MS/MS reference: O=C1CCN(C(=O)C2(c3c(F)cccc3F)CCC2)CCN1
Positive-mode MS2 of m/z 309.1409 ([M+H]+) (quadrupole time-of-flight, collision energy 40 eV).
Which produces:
86.060 7 C4H8NO+
127.036 100 C7H5F2+
139.036 6 C8H5F2+
147.061 4
167.068 38 C10H9F2+
210.073 2 C11H10F2NO+
CCS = 161.1
